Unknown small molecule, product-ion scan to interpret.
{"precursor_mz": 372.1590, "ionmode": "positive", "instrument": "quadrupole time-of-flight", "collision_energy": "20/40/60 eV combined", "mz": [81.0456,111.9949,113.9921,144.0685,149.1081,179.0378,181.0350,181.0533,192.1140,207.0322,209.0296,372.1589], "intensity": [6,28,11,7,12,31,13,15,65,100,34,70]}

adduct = [M+H]+
formula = C19H22ClN5O
smiles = CCc1nc2ccc(Cl)cn2c1C(=O)N1CCC(Cc2ncc[nH]2)CC1
